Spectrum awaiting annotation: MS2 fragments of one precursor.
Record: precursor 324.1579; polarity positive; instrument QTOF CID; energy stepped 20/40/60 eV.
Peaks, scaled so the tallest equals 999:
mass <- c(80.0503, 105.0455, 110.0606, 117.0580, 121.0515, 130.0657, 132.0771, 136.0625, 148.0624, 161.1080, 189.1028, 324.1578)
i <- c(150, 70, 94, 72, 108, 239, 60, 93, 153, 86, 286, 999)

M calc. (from [M+H]+): 324.1579 - 1.0073 = 323.1506 Da
The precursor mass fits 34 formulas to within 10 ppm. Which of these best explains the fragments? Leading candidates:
C13H18FN7O2 +0.1 ppm, 100%
C14H22N5O2P -1.5 ppm, 100%
C15H22ClN5O -2.1 ppm, 96%
C16H17N7O +3.6 ppm, 100%
C13H21N7OS -6.8 ppm, 100%
Rather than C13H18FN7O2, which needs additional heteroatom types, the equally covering C16H17N7O is selected (+3.6 ppm, RDBE 12).
Key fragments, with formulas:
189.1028 C11H13N2O+, loss of C5H5N5
161.1080 C10H13N2+, loss of C6H5N5O
148.0624 C6H6N5+, loss of C10H12N2O
136.0625 C5H6N5+, loss of C11H12N2O
130.0657 C9H8N+, loss of C7H10N6O
121.0515 C5H5N4+, loss of C11H13N3O
117.0580 C8H7N+, loss of C8H11N6O
110.0606 C6H8NO+, loss of C10H10N6
80.0503 C5H6N+, loss of C11H12N6O
Identification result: (4S,5R)-1-methyl-5-(pyridin-4-yl)-4-[({[1,2,4]triazolo[4,3-a]pyrazin-8-yl}amino)methyl]pyrrolidin-2-one (C16H17N7O) with SMILES CN1C(=O)CC(CNc2nccn3cnnc23)C1c1ccncc1.
